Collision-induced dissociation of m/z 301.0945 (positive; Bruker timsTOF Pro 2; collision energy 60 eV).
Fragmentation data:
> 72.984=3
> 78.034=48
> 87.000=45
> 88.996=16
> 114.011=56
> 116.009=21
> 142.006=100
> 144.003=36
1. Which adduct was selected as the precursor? [M+H]+
2. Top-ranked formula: C13H17ClN2O4
3. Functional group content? carboxylic acid; amide; aryl chloride
4. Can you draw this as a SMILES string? Cn1cc(Cl)cc1C(=O)NCC1(C(=O)O)CCOCC1
5. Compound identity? 4-{[(4-chloro-1-methyl-1H-pyrrol-2-yl)formamido]methyl}oxane-4-carboxylic acid
